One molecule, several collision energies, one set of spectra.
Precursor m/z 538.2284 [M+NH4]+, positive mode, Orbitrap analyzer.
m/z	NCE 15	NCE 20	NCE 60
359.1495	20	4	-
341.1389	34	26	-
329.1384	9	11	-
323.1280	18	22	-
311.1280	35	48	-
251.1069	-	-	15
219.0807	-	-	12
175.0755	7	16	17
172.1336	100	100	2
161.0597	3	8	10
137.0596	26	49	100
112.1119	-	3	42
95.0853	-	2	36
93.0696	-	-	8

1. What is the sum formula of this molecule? C26H32O11
2. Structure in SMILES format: COc1cc(C2Oc3c(OC)cc(C=CCO)cc3C2CO)ccc1OC1OC(CO)C(O)C(O)C1O
3. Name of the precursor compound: Dehydrodiconiferyl alcohol 4-O-beta-D-glucopyranoside
